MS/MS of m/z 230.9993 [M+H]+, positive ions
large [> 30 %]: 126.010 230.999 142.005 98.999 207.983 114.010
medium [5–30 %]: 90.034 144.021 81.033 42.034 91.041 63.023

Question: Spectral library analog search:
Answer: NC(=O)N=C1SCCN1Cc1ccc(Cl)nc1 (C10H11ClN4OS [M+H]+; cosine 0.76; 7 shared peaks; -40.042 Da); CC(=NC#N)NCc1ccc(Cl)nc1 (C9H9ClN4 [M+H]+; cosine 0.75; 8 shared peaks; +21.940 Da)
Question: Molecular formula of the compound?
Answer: C8H7ClN2O2S
Question: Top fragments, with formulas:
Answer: 126.010 C6H5ClN+; 90.034 C6H4N+; 42.034 C2H4N+
Question: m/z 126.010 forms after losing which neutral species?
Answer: C2H3NO2S
Question: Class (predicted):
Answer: Benzothiadiazines
Question: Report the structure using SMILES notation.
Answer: CC1=NS(=O)(=O)c2cc(Cl)ccc2N1
Question: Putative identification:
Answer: diazoxide
Question: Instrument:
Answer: Orbitrap ID-X
Question: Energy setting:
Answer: NCE 20/30/60 merged
